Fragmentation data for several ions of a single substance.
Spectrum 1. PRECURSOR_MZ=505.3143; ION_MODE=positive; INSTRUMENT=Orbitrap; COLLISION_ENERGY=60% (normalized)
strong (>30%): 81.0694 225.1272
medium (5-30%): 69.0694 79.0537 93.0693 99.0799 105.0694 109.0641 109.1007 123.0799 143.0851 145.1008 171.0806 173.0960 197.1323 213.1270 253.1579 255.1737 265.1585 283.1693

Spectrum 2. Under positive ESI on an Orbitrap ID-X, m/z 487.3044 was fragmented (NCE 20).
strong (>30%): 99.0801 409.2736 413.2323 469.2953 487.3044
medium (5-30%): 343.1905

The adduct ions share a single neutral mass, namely 522.3176 from 505.3143 as [M+H-H2O]+; 522.3183 from 487.3044 as [M+H-2H2O]+.
What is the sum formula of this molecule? C29H46O8
Top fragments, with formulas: from the [M+H-2H2O]+ precursor, 469.2953 C29H41O5+; 413.2323 C25H33O5+; 409.2736 C27H37O3+; 343.1905 C21H27O4+; 99.0801 C6H11O+
Putative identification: 3-O-Acetyl-20-hydroxyecdysone
Write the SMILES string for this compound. C1(OC(C)=O)CC2C(=O)C=C3C(CCC4(C)C(C(C)(O)C(O)CCC(C)(C)O)CCC34O)C2(C)CC1O
